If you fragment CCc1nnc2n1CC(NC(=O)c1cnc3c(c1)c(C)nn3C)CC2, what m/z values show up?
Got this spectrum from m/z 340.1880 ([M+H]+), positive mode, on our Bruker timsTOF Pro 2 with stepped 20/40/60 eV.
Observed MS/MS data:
78.034;0.04
92.050;0.02
105.045;0.03
111.079;0.05
119.061;0.07
124.087;0.05
135.079;0.02
138.103;0.02
146.072;0.28
148.087;0.02
150.103;0.28
168.113;0.16
173.082;0.04
174.067;0.79
340.188;1.00
